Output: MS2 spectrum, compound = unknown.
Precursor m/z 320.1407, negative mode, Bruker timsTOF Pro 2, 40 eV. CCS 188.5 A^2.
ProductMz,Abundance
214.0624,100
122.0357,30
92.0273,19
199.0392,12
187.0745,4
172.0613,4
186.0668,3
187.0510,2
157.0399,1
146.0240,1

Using [M-H]-, the arithmetic 320.1407 + 1.0073 gives 321.1480 Da for M.
Of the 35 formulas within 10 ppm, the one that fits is C19H19N3O2 (+0.8 ppm, RDBE 12).
Sub-formulas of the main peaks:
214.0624 C11H8N3O2-, loss of C8H10
199.0392 C10H5N3O2-, loss of C9H13
122.0357 C5H4N3O-, loss of C14H14O
92.0273 C4H2N3-, loss of C15H16O2
Annotated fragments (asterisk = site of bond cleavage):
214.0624 *Oc1cccc(C(=O)Nc2cc(C)n[nH]2)c1
199.0392 *Oc1cccc(C(=O)Nc2cc(*)n[nH]2)c1
122.0357 *C(=O)Nc1cc(C)n[nH]1
Hence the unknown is Cc1cccc(COc2cccc(C(=O)Nc3cc(C)n[nH]3)c2)c1, corresponding to C19H19N3O2.
